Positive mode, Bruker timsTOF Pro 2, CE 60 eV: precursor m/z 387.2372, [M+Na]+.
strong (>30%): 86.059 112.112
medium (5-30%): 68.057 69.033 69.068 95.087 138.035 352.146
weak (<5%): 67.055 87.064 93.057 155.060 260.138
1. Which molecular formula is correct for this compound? C19H32N4O3
2. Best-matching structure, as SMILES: C(CCNC(=O)C(C)(C)C)C(=O)NC1(c2noc(C)n2)CCCCCC1
